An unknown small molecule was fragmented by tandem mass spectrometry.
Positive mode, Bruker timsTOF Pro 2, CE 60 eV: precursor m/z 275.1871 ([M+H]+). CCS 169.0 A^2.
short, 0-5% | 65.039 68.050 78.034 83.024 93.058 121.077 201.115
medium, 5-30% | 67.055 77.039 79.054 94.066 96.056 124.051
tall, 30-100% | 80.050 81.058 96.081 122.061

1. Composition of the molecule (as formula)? C15H22N4O
2. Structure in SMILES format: CCC(C)n1nc(NC(=O)c2ccc(C)n2C)cc1C
